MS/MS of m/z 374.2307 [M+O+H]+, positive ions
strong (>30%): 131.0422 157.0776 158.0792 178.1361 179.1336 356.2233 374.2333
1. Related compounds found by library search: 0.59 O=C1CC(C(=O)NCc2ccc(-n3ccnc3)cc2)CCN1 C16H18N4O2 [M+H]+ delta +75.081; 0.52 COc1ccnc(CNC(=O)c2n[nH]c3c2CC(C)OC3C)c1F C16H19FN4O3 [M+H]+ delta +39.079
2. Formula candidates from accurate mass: C15H28FN7O2 (-1.0 ppm), C18H27N7O (+2.2 ppm), C13H33FN5O3P (-5.6 ppm), C17H31N3O5 (+6.0 ppm), C14H33ClFN5O2 (-6.1 ppm); 25 CHNOPSFCl formulas within 10 ppm
3. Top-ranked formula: C18H27N7O
4. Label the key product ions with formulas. 356.2233 C18H26N7O+, 178.1361 C10H16N3+, 157.0776 C10H9N2+
5. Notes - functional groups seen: urea, piperazine, imidazole, pyrimidine
6. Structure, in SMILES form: Cc1cc(N2CCN(C(=O)NCCn3ccnc3)CC2)nc(C(C)C)n1
7. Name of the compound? N-[2-(1H-imidazol-1-yl)ethyl]-4-[6-methyl-2-(propan-2-yl)pyrimidin-4-yl]piperazine-1-carboxamide
8. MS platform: Bruker timsTOF Pro 2
9. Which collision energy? 20/40/60 eV combined
10. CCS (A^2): 187.8
